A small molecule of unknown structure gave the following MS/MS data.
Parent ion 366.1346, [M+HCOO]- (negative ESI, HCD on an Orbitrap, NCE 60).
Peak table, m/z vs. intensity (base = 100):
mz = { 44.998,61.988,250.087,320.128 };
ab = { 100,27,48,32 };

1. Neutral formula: C20H19NO3
2. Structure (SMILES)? Cc1c(C(=O)c2ccccc2)oc2cc(NC(=O)C(C)C)ccc12
